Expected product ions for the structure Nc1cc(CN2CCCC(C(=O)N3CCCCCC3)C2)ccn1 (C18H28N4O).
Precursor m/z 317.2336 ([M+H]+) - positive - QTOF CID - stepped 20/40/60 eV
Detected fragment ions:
317.235: 100% (C18H29N4O+)
218.129: 16% (C12H16N3O+)
190.134: 34% (C11H16N3+)
173.108: 3% (C11H13N2+)
162.104: 2% (C9H12N3+)
150.103: 7% (C8H12N3+)
121.077: 5% (C7H9N2+)
107.061: 21% (C6H7N2+)
100.113: 2% (C6H14N+)
95.061: 2% (C5H7N2+)
80.050: 16% (C5H6N+)
